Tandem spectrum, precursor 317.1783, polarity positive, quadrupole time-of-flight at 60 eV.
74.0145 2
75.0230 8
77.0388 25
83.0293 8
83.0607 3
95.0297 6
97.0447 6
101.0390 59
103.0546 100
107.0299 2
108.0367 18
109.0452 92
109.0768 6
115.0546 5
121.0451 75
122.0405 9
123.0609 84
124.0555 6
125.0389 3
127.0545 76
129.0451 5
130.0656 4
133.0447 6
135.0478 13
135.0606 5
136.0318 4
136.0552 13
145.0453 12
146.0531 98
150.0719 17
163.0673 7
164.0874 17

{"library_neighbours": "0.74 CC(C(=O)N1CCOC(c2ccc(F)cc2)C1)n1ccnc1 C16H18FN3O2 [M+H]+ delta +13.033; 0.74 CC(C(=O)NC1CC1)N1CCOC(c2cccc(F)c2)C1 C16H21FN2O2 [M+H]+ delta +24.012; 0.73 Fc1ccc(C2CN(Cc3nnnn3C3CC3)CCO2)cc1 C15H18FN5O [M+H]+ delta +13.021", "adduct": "[M+H]+", "neutral_mass": "316.1699", "formula": "C17H21FN4O", "smiles": "Cc1cnn(CCNC(C(=O)NC2CC2)c2ccc(F)cc2)c1"}
